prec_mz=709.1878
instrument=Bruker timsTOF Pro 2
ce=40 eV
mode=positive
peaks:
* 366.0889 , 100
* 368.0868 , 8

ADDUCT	[2M+Na]+
NEUTRAL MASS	343.0991
FORMULA	C17H17N3O3S
PRECURSOR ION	C34H34N6NaO6S2+
